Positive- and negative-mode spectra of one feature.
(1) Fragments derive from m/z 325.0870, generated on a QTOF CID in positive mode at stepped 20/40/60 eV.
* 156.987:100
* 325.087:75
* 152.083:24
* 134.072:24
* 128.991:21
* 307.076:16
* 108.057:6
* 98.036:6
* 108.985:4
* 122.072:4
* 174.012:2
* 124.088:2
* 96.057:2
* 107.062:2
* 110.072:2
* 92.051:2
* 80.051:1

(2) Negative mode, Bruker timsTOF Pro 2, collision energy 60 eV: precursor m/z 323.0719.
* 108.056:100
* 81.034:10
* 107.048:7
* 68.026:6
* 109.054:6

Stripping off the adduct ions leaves 324.0797 from 325.0870 as [M+H]+, 324.0792 from 323.0719 as [M-H]-.
FORMULA: C14H14ClFN4O2
FRAGMENTS: from the [M-H]- precursor, 108.056 C5H6N3-; 81.034 C5H5O-; 68.026 C2H2N3-
SMILES: O=C(NCC1CCC(c2ncn[nH]2)O1)c1c(F)cccc1Cl
NAME: 2-chloro-6-fluoro-N-{[(2R,5S)-5-(1H-1,2,4-triazol-5-yl)oxolan-2-yl]methyl}benzamide
